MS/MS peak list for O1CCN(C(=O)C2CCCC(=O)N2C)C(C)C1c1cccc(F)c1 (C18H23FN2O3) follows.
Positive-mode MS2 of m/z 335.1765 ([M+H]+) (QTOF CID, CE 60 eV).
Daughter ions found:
(112.076,100%);
(84.081,90%);
(82.065,11%);
(109.045,3%);
(115.054,3%)
CCS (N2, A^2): 175.7
